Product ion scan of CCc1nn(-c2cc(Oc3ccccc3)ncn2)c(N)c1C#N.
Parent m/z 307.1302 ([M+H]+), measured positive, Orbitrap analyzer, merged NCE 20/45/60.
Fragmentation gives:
strong (>30%): 307.1302
medium (5-30%): 95.0487 104.0490 105.0443 137.0818 171.0549
weak (<5%): 68.0127 77.0382 87.0437 109.0505 115.0749 116.0490 121.0755 144.0438 187.0608 188.0815 204.0874 262.0719
